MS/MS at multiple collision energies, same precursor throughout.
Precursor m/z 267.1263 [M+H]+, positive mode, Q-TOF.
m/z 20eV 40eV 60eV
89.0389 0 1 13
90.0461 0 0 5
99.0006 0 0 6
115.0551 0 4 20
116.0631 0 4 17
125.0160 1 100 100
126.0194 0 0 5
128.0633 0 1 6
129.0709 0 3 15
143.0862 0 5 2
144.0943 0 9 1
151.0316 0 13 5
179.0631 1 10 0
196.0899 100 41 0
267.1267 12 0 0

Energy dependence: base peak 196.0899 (C11H15ClN+) at low CE -> 125.0160 (C7H6Cl+) at high CE.
FRAGMENTS	196.0899 C11H15ClN+, 151.0316 C9H8Cl+, 129.0709 C10H9+, 125.0160 C7H6Cl+, 116.0631 C9H8+, 115.0551 C9H7+, 89.0389 C7H5+
FORMULA	C14H19ClN2O
SMILES	CC(N)C(=O)N1CCCC1Cc1ccccc1Cl
